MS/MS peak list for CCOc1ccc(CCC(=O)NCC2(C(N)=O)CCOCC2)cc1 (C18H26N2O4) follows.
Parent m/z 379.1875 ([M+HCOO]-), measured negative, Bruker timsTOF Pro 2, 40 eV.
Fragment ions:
mz[98.0610]=7 C5H8NO-
mz[108.0454]=6 C6H6NO-
mz[110.0610]=51 C6H8NO-
mz[126.0562]=10 C6H8NO2-
mz[128.0719]=100 C6H10NO2-
mz[157.0967]=7 C7H13N2O2-
mz[315.1727]=24 C18H23N2O3-
mz[333.1820]=7 C18H25N2O4-
CCS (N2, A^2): 192.7
